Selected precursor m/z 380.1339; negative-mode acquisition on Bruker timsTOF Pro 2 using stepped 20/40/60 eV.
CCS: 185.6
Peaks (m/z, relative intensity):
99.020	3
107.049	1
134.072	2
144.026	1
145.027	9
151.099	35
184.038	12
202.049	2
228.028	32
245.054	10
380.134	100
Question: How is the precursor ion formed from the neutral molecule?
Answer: [M-H]-
Question: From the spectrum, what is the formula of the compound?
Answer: C17H18F3N5O2
Question: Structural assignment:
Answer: O=C(NCC(=O)N1CCCCC1c1nc[nH]n1)c1ccc(C(F)(F)F)cc1
